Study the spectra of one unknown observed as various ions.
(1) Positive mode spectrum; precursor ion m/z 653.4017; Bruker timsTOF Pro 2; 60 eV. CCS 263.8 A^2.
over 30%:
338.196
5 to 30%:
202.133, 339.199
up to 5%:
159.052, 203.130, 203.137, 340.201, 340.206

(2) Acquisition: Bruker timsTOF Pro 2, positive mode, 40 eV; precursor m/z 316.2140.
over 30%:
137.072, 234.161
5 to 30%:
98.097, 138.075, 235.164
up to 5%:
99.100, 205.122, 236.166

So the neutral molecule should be 315.2062 from 653.4017 as [2M+Na]+; 315.2067 from 316.2140 as [M+H]+.
Formula	C17H25N5O
Fragments	from the [M+H]+ precursor, 234.161 C13H20N3O+; 137.072 C7H9N2O+; 98.097 C6H12N+
Name	2-[(4-methyl-1H-pyrazol-1-yl)methyl]-1-(3-propyl-1H-pyrazole-5-carbonyl)piperidine
Smiles	C(CC)c1cc(C(=O)N2CCCCC2Cn2cc(C)cn2)[nH]n1
